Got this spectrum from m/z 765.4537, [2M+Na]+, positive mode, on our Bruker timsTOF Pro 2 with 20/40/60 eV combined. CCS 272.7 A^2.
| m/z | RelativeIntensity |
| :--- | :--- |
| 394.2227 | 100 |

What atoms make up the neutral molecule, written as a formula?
C20H29N5O2
